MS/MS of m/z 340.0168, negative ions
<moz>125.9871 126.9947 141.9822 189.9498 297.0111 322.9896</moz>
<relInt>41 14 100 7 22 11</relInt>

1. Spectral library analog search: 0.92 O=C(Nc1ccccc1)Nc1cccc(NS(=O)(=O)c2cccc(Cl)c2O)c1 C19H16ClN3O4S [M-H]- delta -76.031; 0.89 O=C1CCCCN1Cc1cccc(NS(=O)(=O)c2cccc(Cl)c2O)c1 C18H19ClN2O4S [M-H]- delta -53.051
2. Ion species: [M-H]-
3. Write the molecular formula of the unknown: C13H12ClN3O4S
4. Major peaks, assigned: 322.9896 C13H8ClN2O4S-; 297.0111 C12H10ClN2O3S-; 126.9947 C6H4ClO-
5. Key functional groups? phenol; aniline nitrogen; sulfonamide; urea; benzene ring; aryl chloride
6. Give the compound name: [3-(5-chloro-2-hydroxybenzenesulfonamido)phenyl]urea
7. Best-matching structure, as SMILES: Clc1ccc(O)c(S(=O)(=O)Nc2cccc(NC(N)=O)c2)c1
8. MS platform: Bruker timsTOF Pro 2
9. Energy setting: 40 eV
10. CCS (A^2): 170.9
